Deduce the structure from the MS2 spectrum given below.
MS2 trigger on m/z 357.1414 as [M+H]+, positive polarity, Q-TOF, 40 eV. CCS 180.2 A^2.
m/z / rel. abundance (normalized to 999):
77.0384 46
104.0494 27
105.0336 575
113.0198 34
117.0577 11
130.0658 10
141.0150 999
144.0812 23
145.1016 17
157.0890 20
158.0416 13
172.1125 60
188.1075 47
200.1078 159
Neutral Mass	356.1336
Precursor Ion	C20H19F2N2O2+
Fragments	188.1075 C12H14NO+, 172.1125 C12H14N+, 141.0150 C7H3F2O+, 105.0336 C7H5O+, 77.0384 C6H5+
Diagnostic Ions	105.0336 = benzoyl, 77.0384 = phenyl
Formula	C20H18F2N2O2
Rdbe	12
Groups	amide; benzene ring; aryl fluoride
Smiles	O=C(NCC(C)(C)c1coc(-c2ccccc2)n1)c1ccc(F)cc1F
Name	2,4-difluoro-N-[2-methyl-2-(2-phenyl-1,3-oxazol-4-yl)propyl]benzamide
